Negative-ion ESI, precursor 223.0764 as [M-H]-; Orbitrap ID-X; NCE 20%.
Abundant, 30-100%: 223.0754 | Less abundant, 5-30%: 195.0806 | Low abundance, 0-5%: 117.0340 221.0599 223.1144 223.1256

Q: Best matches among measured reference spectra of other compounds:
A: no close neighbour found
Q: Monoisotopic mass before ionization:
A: 224.0837
Q: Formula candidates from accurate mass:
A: C15H12O2 (-0.2 ppm), C8H12N6S (-3.3 ppm), C10H13ClN4 (+3.6 ppm); 9 CHNOPSFCl formulas within 5 ppm
Q: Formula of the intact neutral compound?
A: C15H12O2
Q: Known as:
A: 2-Hydroxychalcone
Q: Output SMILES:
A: O=C(C=Cc1ccccc1O)c1ccccc1
